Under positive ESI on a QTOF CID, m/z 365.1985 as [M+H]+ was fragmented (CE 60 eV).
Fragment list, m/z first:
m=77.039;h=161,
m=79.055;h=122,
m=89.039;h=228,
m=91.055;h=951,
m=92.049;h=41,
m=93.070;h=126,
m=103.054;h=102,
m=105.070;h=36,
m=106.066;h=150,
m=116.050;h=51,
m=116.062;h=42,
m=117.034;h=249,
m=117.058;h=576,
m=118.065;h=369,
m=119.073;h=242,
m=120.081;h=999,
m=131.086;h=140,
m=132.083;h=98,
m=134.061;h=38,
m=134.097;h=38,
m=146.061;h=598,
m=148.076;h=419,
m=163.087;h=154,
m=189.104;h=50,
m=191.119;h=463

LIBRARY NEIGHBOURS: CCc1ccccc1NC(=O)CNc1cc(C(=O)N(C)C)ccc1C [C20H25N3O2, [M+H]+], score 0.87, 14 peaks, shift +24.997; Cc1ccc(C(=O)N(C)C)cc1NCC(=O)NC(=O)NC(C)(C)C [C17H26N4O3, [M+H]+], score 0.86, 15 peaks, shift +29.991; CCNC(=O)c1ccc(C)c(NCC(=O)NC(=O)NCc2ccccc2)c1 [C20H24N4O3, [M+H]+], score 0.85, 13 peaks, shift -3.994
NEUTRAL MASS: 364.1899
CANDIDATE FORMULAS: C18H33FO2S2 (+1.7 ppm), C21H24N4O2 (+3.6 ppm), C20H28O6 (+7.2 ppm), C10H26F2N6O6 (+8.3 ppm); 45 CHNOPSFCl formulas within 10 ppm
FORMULA: C21H24N4O2
FRAGMENTS: 191.119 C11H15N2O+, 148.076 C9H10NO+, 146.061 C9H8NO+, 120.081 C8H10N+, 118.065 C8H8N+, 117.058 C8H7N+, 117.034 C8H5O+, 91.055 C7H7+
DIAGNOSTIC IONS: 91.055 = benzyl/tropylium, 77.039 = phenyl
SMILES: N(Cc1nc(-c2ccc(CC)cc2)no1)c1ccc(C(=O)NCC)cc1C
